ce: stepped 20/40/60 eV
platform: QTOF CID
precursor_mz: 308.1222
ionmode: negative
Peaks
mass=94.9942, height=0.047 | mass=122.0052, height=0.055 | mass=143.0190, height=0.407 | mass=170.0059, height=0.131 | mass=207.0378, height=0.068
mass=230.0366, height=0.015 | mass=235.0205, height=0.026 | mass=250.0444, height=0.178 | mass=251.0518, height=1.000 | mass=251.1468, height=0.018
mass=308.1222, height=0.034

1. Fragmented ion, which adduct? [M-H]-
2. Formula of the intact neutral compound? C15H17F2N3O2
3. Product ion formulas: 251.0518 C11H7F2N3O2-; 250.0444 C11H6F2N3O2-; 143.0190 C6H3F2NO-
4. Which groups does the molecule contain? amide; benzene ring; pyrazole; aryl fluoride
5. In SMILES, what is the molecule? Cn1cc(C(=O)Nc2cc(F)c(OC(C)(C)C)c(F)c2)cn1
6. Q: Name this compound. N-[4-(tert-butoxy)-3,5-difluorophenyl]-1-methyl-1H-pyrazole-4-carboxamide
